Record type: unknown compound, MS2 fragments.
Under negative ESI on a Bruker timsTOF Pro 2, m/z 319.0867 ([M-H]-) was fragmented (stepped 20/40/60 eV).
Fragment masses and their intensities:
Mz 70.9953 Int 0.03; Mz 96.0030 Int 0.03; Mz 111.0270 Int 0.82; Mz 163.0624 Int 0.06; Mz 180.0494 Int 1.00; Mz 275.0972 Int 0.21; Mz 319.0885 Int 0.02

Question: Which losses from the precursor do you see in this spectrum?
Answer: CO2 (carbon dioxide) to 275.0972
Question: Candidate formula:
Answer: C14H16N4O3S
Question: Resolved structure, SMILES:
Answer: Cc1cc(C(=O)N2Cc3nnc(C)n3CC2C(=O)O)sc1C
